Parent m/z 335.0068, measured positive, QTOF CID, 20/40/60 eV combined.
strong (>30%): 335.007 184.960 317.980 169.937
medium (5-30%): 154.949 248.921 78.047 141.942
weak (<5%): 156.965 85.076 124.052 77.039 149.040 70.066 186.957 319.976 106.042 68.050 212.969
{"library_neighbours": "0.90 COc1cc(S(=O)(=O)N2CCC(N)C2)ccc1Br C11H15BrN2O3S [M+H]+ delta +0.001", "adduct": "[M+H]+", "formula": "C11H15BrN2O3S", "precursor_ion": "C11H16BrN2O3S+", "fragments": "317.980 C11H13BrNO3S+, 184.960 C7H6BrO+, 169.937 C6H3BrO+", "smiles": "COc1ccc(Br)c(S(=O)(=O)N2CCC(N)C2)c1"}
